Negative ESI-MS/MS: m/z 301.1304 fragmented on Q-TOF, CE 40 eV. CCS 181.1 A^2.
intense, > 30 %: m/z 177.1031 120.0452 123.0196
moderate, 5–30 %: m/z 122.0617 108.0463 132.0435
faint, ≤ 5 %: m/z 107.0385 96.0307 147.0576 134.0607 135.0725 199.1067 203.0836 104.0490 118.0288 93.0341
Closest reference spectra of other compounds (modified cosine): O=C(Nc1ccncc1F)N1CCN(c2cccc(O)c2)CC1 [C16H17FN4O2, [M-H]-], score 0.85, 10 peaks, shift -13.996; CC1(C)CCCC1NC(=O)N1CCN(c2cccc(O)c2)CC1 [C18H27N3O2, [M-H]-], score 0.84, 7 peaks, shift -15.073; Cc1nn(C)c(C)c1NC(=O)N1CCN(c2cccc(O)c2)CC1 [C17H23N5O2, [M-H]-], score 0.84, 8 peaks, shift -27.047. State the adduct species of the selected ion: [M-H]-. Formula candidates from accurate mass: C15H18N4O3 (-0.7 ppm), C9H24Cl2N6O (-3.9 ppm), C14H23ClN2O3 (-6.8 ppm), C8H23N4O6P (+7.1 ppm); 34 CHNOPSFCl formulas within 10 ppm. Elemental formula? C15H18N4O3. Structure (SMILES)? Cc1cc(NC(=O)N2CCN(c3cccc(O)c3)CC2)no1.
